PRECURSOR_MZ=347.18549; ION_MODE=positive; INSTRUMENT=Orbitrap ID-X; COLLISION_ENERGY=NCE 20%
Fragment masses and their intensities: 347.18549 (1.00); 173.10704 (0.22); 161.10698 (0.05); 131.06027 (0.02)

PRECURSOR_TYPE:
[M+H]+
Formula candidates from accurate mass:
C18H28F2O2S (+1.2 ppm), C15H29F3O3S (-2.1 ppm), C21H22N4O (-3.3 ppm), C13H24ClFN8 (-4.1 ppm); 23 CHNOPSFCl formulas within 5 ppm
Determine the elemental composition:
C21H22N4O
Major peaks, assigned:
173.10704 C11H13N2+; 161.10698 C10H13N2+
Structure, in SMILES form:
CC(C)n1cnc2cc(CNC(=O)Cc3c[nH]c4ccccc34)ccc21
Name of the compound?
2-(1H-INDOL-3-YL)-N-{[1-(PROPAN-2-YL)-1H-1,3-BENZODIAZOL-5-YL]METHYL}ACETAMIDE
